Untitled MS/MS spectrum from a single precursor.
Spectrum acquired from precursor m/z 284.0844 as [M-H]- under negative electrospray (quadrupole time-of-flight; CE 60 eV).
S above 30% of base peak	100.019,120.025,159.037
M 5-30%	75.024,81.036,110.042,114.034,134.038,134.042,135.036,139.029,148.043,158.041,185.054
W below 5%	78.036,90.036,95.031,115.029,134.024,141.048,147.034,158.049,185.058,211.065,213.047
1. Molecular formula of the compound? C15H12FN3O2
2. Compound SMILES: Cc1occc1C(=O)Nc1cnn(-c2ccccc2F)c1
3. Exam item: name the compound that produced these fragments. N-[1-(2-fluorophenyl)-1H-pyrazol-4-yl]-2-methylfuran-3-carboxamide
